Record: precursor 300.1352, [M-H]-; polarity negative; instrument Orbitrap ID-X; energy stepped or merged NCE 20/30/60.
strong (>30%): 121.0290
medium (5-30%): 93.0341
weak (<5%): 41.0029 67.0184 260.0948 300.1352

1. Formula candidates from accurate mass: C16H19N3O3 (-0.5 ppm), C10H20N7O2P (+2.9 ppm), C11H22F3N3OS (-3.6 ppm); 15 CHNOPSFCl formulas within 5 ppm
2. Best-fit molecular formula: C16H19N3O3
3. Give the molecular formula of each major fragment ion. 121.0290 C7H5O2-; 93.0341 C6H5O-
4. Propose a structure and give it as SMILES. CC(C)n1cc(C(=O)N2CCOc3cc(O)ccc3C2)cn1
